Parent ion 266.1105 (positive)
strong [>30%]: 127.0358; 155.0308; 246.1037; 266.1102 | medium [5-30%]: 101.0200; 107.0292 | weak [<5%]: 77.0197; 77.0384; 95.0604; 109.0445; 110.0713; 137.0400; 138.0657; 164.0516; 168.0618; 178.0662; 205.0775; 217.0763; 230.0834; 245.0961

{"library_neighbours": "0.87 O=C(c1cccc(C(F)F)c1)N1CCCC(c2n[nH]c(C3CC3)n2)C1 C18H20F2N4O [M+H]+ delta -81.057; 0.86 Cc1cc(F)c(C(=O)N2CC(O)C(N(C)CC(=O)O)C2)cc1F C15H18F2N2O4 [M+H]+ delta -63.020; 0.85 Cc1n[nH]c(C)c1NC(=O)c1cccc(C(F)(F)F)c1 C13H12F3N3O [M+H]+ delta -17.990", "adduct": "[M+H]+", "formula": "C13H13F2N3O", "precursor_ion": "C13H14F2N3O+", "smiles": "Cn1cc(N(C)C(=O)c2cccc(C(F)F)c2)cn1", "instrument": "Bruker timsTOF Pro 2", "collision_energy": "20/40/60 eV combined", "ccs": "164.2"}
